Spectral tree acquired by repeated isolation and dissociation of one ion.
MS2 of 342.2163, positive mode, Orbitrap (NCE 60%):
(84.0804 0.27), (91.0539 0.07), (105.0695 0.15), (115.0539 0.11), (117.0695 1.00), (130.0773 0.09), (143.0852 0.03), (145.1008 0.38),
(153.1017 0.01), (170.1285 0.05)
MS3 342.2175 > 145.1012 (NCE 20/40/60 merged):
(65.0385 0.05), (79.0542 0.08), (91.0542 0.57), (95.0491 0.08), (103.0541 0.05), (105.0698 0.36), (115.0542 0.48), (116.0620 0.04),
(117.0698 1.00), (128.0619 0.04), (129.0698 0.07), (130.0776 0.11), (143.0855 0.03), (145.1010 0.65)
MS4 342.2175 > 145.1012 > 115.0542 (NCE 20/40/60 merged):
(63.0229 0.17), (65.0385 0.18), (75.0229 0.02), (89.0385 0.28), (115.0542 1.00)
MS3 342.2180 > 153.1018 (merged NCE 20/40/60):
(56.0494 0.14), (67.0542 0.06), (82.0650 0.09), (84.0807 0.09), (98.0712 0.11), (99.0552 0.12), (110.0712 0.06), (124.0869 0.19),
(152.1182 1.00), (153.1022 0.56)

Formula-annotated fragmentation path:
C20H28N3O2+ -(C9H15N3O2)-> C11H13+ -(C2H6)-> C9H7+
C20H28N3O2+ -(C12H15NO)-> C8H13N2O+
1. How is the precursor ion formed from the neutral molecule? [M+H]+
2. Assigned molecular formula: C20H27N3O2
3. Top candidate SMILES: Cc1ccccc1C1(C(=O)N2CCCC(N3CCNC3=O)C2)CCC1
